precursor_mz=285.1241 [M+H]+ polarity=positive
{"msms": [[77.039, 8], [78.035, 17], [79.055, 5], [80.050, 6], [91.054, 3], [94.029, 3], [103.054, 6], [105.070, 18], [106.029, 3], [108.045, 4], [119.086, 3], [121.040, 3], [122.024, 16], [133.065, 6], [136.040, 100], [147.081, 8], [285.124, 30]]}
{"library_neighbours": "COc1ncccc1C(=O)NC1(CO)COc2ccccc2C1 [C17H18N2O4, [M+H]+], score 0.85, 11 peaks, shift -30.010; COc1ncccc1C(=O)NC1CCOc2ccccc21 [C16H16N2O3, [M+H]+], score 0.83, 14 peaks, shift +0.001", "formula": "C16H16N2O3", "diagnostic_ions": "77.039 = phenyl", "smiles": "COc1ncccc1C(=O)NC1COc2ccccc2C1", "name": "N-(3,4-dihydro-2H-1-benzopyran-3-yl)-2-methoxypyridine-3-carboxamide", "instrument": "Bruker timsTOF Pro 2", "collision_energy": "20/40/60 eV combined", "ccs": "165.2"}
